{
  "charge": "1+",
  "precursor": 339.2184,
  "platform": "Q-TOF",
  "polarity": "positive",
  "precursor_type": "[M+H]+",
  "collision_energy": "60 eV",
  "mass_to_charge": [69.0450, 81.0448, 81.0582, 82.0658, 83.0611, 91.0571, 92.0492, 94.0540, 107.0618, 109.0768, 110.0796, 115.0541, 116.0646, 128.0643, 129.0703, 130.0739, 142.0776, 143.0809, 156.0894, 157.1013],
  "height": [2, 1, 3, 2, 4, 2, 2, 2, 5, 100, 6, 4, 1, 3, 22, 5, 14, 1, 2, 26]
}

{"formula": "C20H26N4O", "smiles": "CC(c1cnn(C)c1)N(C)C(=O)NC1CC2CCCc3cccc1c32"}
